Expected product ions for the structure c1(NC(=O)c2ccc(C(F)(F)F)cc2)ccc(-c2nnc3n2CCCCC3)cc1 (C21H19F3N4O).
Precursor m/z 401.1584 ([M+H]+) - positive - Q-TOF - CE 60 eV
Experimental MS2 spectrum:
Tall (30-100%): 120.045 [C7H6NO+]	145.026 [C7H4F3+]	154.023	173.021 [C8H4F3O+]	291.075
Medium (5-30%): 126.028	175.074	188.082	298.103	326.097 [C17H12F2N4O+]	346.103 [C20H12F2N4+]	359.111
